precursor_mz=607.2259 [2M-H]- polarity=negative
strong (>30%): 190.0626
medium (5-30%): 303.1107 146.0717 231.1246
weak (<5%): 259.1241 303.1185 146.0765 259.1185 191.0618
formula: C14H16N4O4
smiles: Cc1cc(C(=O)N2CCOCC2C(=O)O)c2cnn(C)c2n1
instrument: Bruker timsTOF Pro 2
collision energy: 40 eV
ccs: 232.2
